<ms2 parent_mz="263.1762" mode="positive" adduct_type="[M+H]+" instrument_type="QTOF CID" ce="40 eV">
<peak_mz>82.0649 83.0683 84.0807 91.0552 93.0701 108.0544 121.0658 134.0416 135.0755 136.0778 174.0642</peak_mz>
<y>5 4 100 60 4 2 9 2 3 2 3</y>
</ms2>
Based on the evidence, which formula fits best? C15H22N2O2. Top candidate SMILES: CCOC(CNC(=O)N1CCCC1)c1ccccc1.
